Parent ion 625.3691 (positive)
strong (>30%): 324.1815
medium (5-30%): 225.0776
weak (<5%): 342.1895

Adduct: [2M+Na]+
Formula: C16H23N5O
Fragments: 225.0776 C12H9N4O+
Smiles: CCN(CC(=O)Nc1ccc2nnc(C(C)C)n2c1)C1CC1
Instrument: Bruker timsTOF Pro 2
Collision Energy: stepped 20/40/60 eV
Ccs: 288.9
